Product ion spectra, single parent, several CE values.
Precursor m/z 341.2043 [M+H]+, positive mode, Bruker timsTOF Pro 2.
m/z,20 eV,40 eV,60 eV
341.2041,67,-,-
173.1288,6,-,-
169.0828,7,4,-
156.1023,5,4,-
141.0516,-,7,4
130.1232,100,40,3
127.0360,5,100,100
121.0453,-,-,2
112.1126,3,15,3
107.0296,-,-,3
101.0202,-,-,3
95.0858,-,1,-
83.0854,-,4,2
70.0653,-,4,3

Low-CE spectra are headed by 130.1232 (C7H16NO+); high-CE spectra are headed by 127.0360 (C7H5F2+).
Molecular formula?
C18H26F2N2O2
Inferred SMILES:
C1CN(C(=O)NC(c2ccc(F)cc2F)C(C)C)CCC1(C)CO
Title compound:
N-[1-(2,4-difluorophenyl)-2-methylpropyl]-4-(hydroxymethyl)-4-methylpiperidine-1-carboxamide
